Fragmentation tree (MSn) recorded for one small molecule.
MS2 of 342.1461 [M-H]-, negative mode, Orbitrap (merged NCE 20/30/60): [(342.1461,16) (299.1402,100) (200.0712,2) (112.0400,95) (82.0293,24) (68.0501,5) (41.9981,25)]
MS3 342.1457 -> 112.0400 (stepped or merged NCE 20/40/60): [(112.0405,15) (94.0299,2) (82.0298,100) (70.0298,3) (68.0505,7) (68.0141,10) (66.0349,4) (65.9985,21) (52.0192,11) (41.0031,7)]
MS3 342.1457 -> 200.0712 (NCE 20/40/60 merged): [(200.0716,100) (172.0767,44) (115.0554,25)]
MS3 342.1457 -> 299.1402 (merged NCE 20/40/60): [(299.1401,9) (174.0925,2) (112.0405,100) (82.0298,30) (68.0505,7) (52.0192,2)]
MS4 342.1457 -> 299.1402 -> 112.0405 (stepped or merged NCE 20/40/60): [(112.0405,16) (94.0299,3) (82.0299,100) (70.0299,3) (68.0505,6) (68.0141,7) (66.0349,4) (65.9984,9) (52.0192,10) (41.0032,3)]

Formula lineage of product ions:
C18H20N3O4- -(CHNO)-> C17H19N2O3-
Question: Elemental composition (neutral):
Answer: C18H21N3O4
Question: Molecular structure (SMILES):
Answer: C(O)Cn1cc(CNC(=O)c2ccc3c(c2)CCCC3)c(=O)[nH]c1=O
